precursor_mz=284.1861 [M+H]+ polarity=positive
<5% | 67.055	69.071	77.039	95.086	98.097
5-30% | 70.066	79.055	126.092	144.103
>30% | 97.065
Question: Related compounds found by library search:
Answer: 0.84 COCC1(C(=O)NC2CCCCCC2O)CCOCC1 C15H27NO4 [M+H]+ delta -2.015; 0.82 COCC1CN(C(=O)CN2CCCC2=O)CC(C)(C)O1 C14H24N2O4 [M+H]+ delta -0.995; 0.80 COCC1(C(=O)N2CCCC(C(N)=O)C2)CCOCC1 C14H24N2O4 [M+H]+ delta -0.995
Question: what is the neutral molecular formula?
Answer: C15H25NO4
Question: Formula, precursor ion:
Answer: C15H26NO4+
Question: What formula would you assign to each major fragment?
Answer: 144.103 C7H14NO2+, 126.092 C7H12NO+, 98.097 C6H12N+, 97.065 C6H9O+, 95.086 C7H11+, 79.055 C6H7+, 70.066 C4H8N+, 69.071 C5H9+
Question: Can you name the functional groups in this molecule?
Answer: carboxylic acid, amide
Question: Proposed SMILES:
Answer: CC(CN(C(=O)C1C(C)OC(C)C1C)C1CC1)C(=O)O
Question: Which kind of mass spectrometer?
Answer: Bruker timsTOF Pro 2
Question: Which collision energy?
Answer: 40 eV
Question: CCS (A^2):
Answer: 237.2
